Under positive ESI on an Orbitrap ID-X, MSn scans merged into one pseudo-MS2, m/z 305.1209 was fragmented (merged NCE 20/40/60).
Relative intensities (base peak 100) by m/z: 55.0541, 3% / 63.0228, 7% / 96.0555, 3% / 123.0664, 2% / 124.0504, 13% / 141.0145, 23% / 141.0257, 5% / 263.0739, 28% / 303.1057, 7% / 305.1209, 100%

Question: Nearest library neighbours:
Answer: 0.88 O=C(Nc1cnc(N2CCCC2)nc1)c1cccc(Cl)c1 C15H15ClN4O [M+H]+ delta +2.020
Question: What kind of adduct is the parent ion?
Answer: [M+H]+
Question: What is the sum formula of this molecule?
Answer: C15H14F2N4O
Question: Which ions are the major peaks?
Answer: 263.0739 C12H9F2N4O+, 141.0145 C7H3F2O+, 124.0504 C5H6N3O+
Question: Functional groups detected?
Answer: amide; benzene ring; pyrrolidine; pyrimidine; aryl fluoride
Question: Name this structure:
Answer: 3,5-DIFLUORO-N-[2-(PYRROLIDIN-1-YL)PYRIMIDIN-5-YL]BENZAMIDE
Question: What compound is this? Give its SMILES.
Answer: O=C(Nc1cnc(N2CCCC2)nc1)c1cc(F)cc(F)c1
